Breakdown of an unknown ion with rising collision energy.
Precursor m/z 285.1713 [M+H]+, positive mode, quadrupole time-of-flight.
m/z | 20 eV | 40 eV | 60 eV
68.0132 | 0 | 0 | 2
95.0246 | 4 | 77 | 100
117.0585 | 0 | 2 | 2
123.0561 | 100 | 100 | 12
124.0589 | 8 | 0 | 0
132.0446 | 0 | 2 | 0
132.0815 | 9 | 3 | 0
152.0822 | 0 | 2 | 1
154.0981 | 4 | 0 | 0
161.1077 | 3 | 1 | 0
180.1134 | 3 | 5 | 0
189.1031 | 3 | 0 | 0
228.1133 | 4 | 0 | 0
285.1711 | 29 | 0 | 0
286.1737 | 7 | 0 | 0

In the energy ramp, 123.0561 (C6H7N2O+) starts as the base peak and 95.0246 (C4H3N2O+) ends as it.
fragments: 123.0561 C6H7N2O+; 95.0246 C4H3N2O+
formula: C16H20N4O
smiles: CCn1cc(C(=O)N2CCN(C)Cc3ccccc32)cn1
